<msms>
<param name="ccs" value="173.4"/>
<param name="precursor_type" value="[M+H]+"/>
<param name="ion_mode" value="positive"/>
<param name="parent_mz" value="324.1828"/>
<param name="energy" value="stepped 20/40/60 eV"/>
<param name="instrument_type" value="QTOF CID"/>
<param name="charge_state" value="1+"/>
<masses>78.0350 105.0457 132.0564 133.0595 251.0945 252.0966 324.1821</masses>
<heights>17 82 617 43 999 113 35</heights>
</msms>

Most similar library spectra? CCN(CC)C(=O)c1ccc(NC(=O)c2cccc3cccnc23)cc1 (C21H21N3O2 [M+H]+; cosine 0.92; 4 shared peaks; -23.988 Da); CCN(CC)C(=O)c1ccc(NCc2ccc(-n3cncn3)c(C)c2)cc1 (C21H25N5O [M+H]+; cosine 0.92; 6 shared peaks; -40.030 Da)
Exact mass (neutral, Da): 323.1746
Proposed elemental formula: C18H21N5O
Main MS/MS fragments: 251.0945 C14H11N4O+, 132.0564 C7H6N3+
Which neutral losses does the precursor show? C4H11N (diethylamine) to 251.0945
Annotation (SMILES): n1cc(CNc2ccc(C(=O)N(CC)CC)cc2)cn2nccc12
Compound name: N,N-diethyl-4-[({pyrazolo[1,5-a]pyrimidin-6-yl}methyl)amino]benzamide
